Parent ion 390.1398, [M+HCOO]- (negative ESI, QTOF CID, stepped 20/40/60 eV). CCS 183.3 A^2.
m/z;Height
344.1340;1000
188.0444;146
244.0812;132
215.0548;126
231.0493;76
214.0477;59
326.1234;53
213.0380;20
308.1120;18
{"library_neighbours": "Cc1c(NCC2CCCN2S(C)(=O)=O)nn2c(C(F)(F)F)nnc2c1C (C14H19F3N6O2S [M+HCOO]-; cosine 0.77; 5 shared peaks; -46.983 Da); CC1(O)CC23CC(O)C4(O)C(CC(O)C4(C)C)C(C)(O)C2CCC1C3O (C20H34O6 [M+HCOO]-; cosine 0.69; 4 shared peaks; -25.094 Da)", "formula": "C14H18F3N5O2", "precursor_ion": "C15H19F3N5O4-", "neutral_losses": "CH2O2 (formic acid from the adduct) to 344.1340", "smiles": "Cc1c(N2CCCC(O)(CO)C2)nn2c(C(F)(F)F)nnc2c1C"}
